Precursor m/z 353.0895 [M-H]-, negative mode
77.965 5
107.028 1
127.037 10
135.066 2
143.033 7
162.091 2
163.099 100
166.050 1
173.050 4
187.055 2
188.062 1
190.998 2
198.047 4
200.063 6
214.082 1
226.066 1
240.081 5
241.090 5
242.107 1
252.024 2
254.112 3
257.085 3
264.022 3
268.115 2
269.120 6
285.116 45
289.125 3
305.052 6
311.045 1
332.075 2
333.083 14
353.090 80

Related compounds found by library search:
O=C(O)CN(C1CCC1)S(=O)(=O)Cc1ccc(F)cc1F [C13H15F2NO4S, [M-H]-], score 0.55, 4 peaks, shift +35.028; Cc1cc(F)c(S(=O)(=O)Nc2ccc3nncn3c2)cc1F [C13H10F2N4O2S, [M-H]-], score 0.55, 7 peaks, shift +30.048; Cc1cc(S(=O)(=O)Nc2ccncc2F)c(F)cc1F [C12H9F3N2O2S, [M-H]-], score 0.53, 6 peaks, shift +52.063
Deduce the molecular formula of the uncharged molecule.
C15H16F2N4O2S
Inferred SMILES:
Cc1cc(F)c(S(=O)(=O)Nc2cncc(N3CCCC3)n2)cc1F
Instrument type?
Bruker timsTOF Pro 2
Collision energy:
40 eV
Collision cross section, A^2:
176.1
